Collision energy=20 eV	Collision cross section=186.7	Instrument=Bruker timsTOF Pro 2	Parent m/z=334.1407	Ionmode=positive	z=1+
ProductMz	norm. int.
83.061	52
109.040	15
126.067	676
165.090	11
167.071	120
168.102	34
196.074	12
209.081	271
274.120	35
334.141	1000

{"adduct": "[M+H]+", "formula": "C16H19N3O5", "smiles": "COc1ccc(C(CC(=O)O)NC(=O)c2ccnn2C)cc1OC", "name": "3-(3,4-dimethoxyphenyl)-3-[(1-methyl-1H-pyrazol-5-yl)formamido]propanoic acid"}
